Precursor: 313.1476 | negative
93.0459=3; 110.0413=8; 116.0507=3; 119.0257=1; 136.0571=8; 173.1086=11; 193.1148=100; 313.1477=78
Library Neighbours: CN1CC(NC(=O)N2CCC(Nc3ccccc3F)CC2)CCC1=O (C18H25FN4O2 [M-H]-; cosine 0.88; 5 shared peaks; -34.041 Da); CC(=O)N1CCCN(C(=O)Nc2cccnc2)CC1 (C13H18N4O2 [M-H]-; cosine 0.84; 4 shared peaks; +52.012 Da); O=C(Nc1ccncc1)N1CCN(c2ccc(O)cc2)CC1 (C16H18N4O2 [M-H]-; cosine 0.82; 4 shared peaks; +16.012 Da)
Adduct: [M-H]-
Neutral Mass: 314.1543
Formula: C17H19FN4O
Groups: aniline nitrogen; urea; benzene ring; pyridine; piperazine; aryl fluoride
Smiles: CC1CN(C(=O)Nc2cccnc2)CCN1c1ccccc1F
Name: 4-(2-fluorophenyl)-3-methyl-N-(pyridin-3-yl)piperazine-1-carboxamide
Instrument: Bruker timsTOF Pro 2
Collision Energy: stepped 20/40/60 eV
Ccs: 178.4
